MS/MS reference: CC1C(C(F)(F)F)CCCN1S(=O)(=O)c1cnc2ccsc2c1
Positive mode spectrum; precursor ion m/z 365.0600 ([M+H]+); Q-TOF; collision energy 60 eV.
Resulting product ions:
> 30 %:
135.015; 136.022
5–30 %:
92.050; 109.011; 123.015; 124.023; 134.007; 151.010; 152.017; 166.085
≤ 5 %:
78.034; 80.050; 91.042; 108.004; 152.069
Collision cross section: 178.0
